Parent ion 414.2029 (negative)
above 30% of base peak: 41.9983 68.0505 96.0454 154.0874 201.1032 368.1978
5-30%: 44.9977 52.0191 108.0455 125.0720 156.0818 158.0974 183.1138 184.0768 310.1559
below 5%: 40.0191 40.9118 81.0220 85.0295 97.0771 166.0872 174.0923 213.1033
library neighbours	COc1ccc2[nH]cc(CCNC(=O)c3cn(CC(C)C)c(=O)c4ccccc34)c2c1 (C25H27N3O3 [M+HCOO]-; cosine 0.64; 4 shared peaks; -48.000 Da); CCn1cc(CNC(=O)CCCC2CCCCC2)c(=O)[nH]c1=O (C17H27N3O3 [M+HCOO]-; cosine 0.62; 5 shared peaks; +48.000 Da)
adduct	[M+HCOO]-
formula	C21H27N3O3
smiles	CCc1cccc2c(CC(=O)N3CCC4(CC3)NC(=O)C(CC)O4)c[nH]c12
instrument	Orbitrap ID-X, MSn scans merged into one pseudo-MS2
collision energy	stepped or merged NCE 15/20/40/60
